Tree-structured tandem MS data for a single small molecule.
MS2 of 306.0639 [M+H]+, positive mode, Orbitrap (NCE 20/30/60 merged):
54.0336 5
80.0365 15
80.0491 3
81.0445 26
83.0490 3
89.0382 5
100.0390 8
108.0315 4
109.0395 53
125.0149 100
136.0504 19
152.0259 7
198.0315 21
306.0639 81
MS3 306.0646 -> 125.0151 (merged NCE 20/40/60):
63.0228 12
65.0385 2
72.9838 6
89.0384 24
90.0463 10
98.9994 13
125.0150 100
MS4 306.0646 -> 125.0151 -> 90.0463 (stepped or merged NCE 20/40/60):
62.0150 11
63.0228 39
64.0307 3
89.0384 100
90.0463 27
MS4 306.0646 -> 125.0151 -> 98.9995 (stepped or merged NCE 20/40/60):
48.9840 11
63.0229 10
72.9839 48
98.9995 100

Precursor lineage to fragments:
C14H13ClN3O3+ -(C7H7N3O3)-> C7H6Cl+ -(Cl)-> C7H6+
C14H13ClN3O3+ -(C7H7N3O3)-> C7H6Cl+ -(C2H2)-> C5H4Cl+
Formula:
C14H12ClN3O3
What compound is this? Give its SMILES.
O=C(O)CN(Cc1ccc(Cl)cc1)C(=O)c1ccnnc1
